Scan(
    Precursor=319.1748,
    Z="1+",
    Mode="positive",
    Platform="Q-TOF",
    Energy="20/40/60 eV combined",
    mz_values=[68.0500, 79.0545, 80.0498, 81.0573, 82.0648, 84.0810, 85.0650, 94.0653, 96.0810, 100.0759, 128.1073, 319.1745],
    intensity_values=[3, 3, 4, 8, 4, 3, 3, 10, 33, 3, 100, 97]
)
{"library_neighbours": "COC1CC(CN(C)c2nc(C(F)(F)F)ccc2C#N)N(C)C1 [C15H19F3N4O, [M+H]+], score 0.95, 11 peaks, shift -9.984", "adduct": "[M+H]+", "formula": "C14H21F3N4O", "fragments": "128.1073 C7H14NO+, 96.0810 C6H10N+, 94.0653 C6H8N+", "rdbe": "5", "smiles": "Cc1cc(C(F)(F)F)nc(N(C)CC2CC(OC)CN2C)n1", "name": "N-{[(2S,4S)-4-methoxy-1-methylpyrrolidin-2-yl]methyl}-N,4-dimethyl-6-(trifluoromethyl)pyrimidin-2-amine"}
